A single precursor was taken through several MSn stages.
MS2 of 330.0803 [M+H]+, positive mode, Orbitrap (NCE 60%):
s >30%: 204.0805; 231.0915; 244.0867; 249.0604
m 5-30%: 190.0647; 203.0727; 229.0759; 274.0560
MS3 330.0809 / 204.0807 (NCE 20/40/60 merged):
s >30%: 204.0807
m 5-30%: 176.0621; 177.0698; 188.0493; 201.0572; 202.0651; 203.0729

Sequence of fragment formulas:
C18H12N5S+, minus C3H2N4S gives C15H10N+
1. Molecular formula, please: C18H11N5S
2. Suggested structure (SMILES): c1ccc(-c2cc(-c3nn4cnnc4s3)c3ccccc3n2)cc1
